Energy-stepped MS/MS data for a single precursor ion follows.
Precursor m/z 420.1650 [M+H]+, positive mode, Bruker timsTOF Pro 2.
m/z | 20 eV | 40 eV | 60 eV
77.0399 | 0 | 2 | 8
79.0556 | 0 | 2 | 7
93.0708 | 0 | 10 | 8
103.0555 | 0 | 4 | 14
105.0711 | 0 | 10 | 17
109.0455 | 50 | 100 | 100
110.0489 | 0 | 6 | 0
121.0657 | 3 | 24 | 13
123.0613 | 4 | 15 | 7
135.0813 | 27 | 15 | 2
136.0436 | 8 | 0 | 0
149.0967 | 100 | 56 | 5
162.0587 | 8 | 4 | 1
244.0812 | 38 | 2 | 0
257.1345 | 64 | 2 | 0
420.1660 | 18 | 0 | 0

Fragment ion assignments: 244.0812 C11H15FNO2S+; 109.0455 C7H6F+. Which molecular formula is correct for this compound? C22H26FNO4S. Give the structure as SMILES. CCc1ccc(OC(C)C(=O)N(Cc2ccccc2F)C2CCS(=O)(=O)C2)cc1.
